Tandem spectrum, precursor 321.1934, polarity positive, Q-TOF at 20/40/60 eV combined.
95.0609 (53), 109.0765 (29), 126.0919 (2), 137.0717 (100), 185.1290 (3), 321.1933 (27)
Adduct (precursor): [M+H]+. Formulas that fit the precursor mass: C13H25FN4O4 (+0.4 ppm), C16H24N4O3 (+4.0 ppm), C13H28N4O3S (-6.5 ppm), C21H24N2O (-8.6 ppm); 20 CHNOPSFCl formulas within 10 ppm. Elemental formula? C16H24N4O3. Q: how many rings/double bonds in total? 7. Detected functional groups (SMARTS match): amide; pyrrolidine; pyrazole. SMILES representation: O=C(CCc1ccn(C)n1)N1CC2COCCC2(C(=O)NC)C1.
